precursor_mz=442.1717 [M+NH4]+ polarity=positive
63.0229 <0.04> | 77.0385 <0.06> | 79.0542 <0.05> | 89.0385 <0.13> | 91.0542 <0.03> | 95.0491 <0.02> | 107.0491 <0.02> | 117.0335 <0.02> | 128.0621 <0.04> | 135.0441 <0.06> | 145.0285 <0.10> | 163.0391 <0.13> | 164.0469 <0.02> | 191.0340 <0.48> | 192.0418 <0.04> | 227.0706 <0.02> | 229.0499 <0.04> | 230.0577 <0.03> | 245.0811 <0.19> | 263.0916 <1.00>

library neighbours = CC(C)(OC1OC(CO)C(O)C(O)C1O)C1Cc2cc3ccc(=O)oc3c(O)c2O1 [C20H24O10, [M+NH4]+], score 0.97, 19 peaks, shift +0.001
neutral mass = 424.1369
candidate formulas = C20H24O10 (+2.2 ppm), C17H22ClFN8S (+4.3 ppm), C17H27F2N2O4PS (-4.4 ppm); 109 CHNOPSFCl formulas within 5 ppm
formula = C20H24O10
class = Coumarin glycosides
np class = Shikimates and Phenylpropanoids > Coumarins
smiles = CC(C)(O)C1Cc2cc3ccc(=O)oc3c(OC3OC(CO)C(O)C(O)C3O)c2O1
name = Rutarin
main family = Rutaceae
instrument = Orbitrap ID-X, MSn scans merged into one pseudo-MS2
collision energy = NCE 15/20/40/60 merged
